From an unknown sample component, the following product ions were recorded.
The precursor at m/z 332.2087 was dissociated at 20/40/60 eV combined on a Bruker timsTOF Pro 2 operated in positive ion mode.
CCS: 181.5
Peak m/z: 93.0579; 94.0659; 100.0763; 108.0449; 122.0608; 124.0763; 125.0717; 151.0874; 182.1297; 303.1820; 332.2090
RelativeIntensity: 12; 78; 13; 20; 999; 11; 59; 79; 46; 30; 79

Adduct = [M+H]+
Formula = C17H25N5O2
Smiles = COc1ccc(CNCC2OCCN(C)C2c2ccnn2C)cn1
